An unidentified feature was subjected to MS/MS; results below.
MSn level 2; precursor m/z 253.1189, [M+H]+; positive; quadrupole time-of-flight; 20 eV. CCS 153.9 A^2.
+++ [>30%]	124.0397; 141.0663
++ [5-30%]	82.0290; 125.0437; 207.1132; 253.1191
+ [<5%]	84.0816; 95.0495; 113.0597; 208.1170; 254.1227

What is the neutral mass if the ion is [M+H]+? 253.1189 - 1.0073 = 252.1116 Da.
Formula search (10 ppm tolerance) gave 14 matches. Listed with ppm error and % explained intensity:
C9H17FN2O5 -2.1 ppm, 3%
C12H16N2O4 +2.4 ppm, 91%
C10H18F2N2OS +3.3 ppm, 11%
C10H21O5P -4.1 ppm, 3%
C10H13FN6O -7.4 ppm, 7%
Peak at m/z 124.0397: consistent with C6H6NO2+ from C12H16N2O4, impossible for C10H18F2N2OS.
On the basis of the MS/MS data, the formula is C12H16N2O4 (+2.4 ppm; 6 rings and double bonds).
Product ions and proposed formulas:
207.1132 C11H15N2O2+, loss of formic acid (or H2O + CO) (CH2O2)
141.0663 C6H9N2O2+, loss of C6H8O2
124.0397 C6H6NO2+, loss of C6H11NO2
113.0597 C6H9O2+, loss of C6H8N2O2
84.0816 C5H10N+, loss of C7H7NO4
82.0290 C4H4NO+, loss of C8H13NO3
ID: C=C(C)CC(NC(=O)c1c(C)noc1C)C(=O)O  FORMULA: C12H16N2O4
